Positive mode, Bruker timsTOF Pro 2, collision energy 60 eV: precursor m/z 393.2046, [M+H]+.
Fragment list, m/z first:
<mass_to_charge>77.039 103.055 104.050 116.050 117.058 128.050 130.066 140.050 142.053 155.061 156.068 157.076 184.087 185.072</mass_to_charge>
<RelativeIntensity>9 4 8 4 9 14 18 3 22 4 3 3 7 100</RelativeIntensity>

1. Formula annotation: C21H24N6O2
2. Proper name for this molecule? 4-methoxy-6-methyl-2-[4-(4-methyl-1-phenyl-1H-pyrazole-3-carbonyl)piperazin-1-yl]pyrimidine
3. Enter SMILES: COc1cc(C)nc(N2CCN(C(=O)c3nn(-c4ccccc4)cc3C)CC2)n1
